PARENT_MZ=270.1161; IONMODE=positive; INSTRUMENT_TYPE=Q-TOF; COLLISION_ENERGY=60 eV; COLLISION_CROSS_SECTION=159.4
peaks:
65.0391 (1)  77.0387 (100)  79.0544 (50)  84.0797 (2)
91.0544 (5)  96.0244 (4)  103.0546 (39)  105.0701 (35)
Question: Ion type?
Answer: [M+H]+
Question: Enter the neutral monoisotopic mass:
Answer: 269.1086
Question: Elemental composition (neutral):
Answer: C13H19NO3S
Question: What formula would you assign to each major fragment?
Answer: 105.0701 C8H9+, 103.0546 C8H7+, 77.0387 C6H5+
Question: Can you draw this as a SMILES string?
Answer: Cc1ccc(S(=O)(=O)NCC2CCCO2)cc1C
